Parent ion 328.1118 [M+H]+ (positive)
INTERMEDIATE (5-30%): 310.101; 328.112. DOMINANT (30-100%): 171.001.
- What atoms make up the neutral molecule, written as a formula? C16H19ClFNO3
- Which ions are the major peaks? 310.101 C16H18ClFNO2+; 171.001 C8H5ClFO+
- Loss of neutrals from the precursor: H2O (water) to 310.101
- Determine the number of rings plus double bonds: 7
- Please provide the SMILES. Cc1cc(C(=O)N2CCCC(CCC(=O)O)C2)c(Cl)cc1F
- Instrument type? Bruker timsTOF Pro 2
- Collision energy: 20 eV
- Collision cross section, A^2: 169.8
